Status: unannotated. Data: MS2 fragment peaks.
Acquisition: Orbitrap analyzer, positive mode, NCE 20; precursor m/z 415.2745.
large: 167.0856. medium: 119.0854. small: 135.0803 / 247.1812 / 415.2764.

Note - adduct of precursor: [M+H]+. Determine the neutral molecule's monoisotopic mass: 414.2671. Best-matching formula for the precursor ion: C28H35N2O+. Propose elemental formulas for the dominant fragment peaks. 247.1812 C15H23N2O+; 167.0856 C13H11+; 119.0854 C9H11+. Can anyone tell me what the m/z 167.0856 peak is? C13H11+. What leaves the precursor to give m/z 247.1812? C13H12. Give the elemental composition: C28H34N2O. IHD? 13. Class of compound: Diphenylmethanes. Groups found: tertiary amine; benzene ring; piperazine. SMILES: c1ccc(CCCN2CCN(CCOC(c3ccccc3)c3ccccc3)CC2)cc1.
